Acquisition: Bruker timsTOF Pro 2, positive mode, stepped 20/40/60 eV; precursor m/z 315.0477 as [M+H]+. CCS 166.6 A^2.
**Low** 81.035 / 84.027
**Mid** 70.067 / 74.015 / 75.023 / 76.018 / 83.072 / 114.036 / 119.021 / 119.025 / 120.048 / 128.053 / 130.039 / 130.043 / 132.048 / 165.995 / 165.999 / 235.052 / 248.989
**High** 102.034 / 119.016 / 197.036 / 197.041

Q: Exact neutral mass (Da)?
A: 314.0395
Q: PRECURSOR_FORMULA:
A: C12H15N2O4S2+
Q: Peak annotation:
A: 197.036 C8H9N2O2S+; 165.999 C4H8NO2S2+; 132.048 C5H10NOS+; 119.016 C4H7O2S+; 114.036 C5H8NS+; 102.034 C7H4N+; 83.072 C5H9N+; 75.023 C6H3+
Q: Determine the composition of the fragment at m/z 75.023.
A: C6H3+
Q: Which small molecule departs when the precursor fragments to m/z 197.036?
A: C4H6O2S
Q: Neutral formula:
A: C12H14N2O4S2
Q: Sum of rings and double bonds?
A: 7
Q: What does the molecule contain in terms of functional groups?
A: nitrile, sulfonamide, benzene ring
Q: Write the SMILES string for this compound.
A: CN(C1CCS(=O)(=O)C1)S(=O)(=O)c1cccc(C#N)c1
Q: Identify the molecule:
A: 3-cyano-N-(1,1-dioxo-1lambda6-thiolan-3-yl)-N-methylbenzene-1-sulfonamide
